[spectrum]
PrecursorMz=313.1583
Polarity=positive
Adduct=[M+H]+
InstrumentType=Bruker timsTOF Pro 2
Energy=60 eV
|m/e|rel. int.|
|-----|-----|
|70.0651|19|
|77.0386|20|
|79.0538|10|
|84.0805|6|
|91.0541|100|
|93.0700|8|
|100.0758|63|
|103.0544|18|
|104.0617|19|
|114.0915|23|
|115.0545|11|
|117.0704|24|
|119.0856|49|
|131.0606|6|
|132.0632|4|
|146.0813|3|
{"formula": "C15H24N2O3S", "groups": "tertiary amine, sulfonamide, benzene ring, morpholine", "smiles": "Cc1cc(S(=O)(=O)NCCN2CCOCC2)c(C)cc1C"}
